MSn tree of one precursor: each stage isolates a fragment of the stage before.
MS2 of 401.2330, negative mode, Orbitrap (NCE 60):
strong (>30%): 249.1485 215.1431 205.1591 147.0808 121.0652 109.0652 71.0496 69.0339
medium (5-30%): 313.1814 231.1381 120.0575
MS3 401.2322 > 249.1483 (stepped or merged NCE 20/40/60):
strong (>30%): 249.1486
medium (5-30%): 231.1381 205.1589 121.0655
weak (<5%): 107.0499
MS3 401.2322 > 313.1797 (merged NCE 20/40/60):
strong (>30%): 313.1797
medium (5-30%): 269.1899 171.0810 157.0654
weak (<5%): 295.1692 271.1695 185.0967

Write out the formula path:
C24H33O5- -(C9H12O2)-> C15H21O3-
C24H33O5- -(C4H8O2)-> C20H25O3-
adduct	[M-H]-
formula	C24H34O5
class	Steroids and steroid derivatives / Bile acids, alcohols and derivatives
smiles	CC(CCC(=O)O)C1CCC2C3C(=O)CC4CC(=O)CCC4(C)C3CC(=O)C12C
name	dehydrocholic acid
